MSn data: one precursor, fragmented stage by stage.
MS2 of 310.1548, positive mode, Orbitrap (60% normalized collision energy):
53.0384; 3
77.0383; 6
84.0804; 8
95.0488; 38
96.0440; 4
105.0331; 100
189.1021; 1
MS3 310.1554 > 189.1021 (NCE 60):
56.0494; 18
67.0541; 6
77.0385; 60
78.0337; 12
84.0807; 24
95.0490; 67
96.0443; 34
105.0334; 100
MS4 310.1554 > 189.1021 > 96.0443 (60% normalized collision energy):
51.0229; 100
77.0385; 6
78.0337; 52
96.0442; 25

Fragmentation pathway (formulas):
C18H20N3O2+ -(C7H7NO)-> C11H13N2O+ -(C6H7N)-> C5H6NO+
Adduct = [M+H]+
Formula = C18H19N3O2
Smiles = C1C(NC(=O)c2ccccn2)CCCN1C(=O)c1ccccc1
